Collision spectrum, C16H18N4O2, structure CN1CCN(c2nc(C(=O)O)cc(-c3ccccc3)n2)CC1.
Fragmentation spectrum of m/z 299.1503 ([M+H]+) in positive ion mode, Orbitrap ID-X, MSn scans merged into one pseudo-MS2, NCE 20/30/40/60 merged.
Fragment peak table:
strong (>30%): 128.0494 198.1026 242.0922
medium (5-30%): 69.0446 146.0600 169.0761 171.0918 196.0869 253.1447 268.1079 299.1500
weak (<5%): 115.0542
